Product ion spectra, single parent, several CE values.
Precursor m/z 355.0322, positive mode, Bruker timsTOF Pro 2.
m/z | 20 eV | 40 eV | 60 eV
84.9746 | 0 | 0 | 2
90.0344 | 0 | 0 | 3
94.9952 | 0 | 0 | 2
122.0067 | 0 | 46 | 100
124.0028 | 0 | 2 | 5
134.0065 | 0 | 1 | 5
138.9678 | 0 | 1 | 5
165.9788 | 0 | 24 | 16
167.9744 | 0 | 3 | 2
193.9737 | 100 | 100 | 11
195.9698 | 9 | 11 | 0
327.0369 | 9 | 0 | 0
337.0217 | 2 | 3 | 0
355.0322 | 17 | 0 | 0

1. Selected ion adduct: [M+H]+
2. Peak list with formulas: 193.9737 C8H4NOS2+; 165.9788 C7H4NS2+
3. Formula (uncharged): C16H10N4O2S2
4. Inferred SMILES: O=C(Nc1cccc(-c2nnco2)c1)c1csc(-c2cccs2)n1
